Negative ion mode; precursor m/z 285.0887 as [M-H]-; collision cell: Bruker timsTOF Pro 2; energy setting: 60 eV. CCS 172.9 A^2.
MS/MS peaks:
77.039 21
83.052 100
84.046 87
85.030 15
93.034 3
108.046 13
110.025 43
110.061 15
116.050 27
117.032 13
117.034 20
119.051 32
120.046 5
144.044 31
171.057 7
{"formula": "C15H14N2O4", "smiles": "O=C(O)C1CC1C(=O)NCc1coc(-c2ccccc2)n1"}
